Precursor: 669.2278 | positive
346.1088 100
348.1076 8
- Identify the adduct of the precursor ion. [2M+Na]+
- Suggest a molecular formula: C16H21NO4S
- MS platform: Bruker timsTOF Pro 2
- Which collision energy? 20 eV
- Collision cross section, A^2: 279.6
